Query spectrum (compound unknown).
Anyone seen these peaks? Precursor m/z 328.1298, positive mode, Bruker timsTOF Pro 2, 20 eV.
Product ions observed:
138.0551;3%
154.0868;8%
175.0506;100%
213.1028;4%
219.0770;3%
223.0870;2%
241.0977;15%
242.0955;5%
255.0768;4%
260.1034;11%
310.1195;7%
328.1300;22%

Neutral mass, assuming [M+H]+: 328.1298 - 1.0073 = 327.1225 Da.
Within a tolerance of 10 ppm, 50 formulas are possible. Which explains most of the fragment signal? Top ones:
C17H17N3O4 +1.9 ppm, 97%
C11H18N7O3P +5.0 ppm, 92%
C10H14FN9O3 +6.6 ppm, 92%
C17H17N3O4 was retained as the molecular formula: +1.9 ppm, RDBE 11, best fragment agreement.
Major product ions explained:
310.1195 C17H16N3O3+, loss of water (H2O)
260.1034 C13H14N3O3+, loss of C4H4O
219.0770 C11H11N2O3+, loss of C6H7NO
175.0506 C9H7N2O2+, loss of C8H11NO2
154.0868 C8H12NO2+, loss of C9H6N2O2
138.0551 C7H8NO2+, loss of C10H10N2O2
The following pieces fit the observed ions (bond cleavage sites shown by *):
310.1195 *CCN(CC(*)c1ccco1)C(=O)c1ccc2[nH]c(=O)n(C)c2c1
260.1034 *C1CN(C(=O)c2ccc3[nH]c(=O)n(C)c3c2)CCO1
175.0506 *C(=O)c1ccc2[nH]c(=O)n(C)c2c1
154.0868 *N1CCOC(c2ccco2)C1
Conclusion: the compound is Cn1c(=O)[nH]c2ccc(C(=O)N3CCOC(c4ccco4)C3)cc21, formula C17H17N3O4.
Be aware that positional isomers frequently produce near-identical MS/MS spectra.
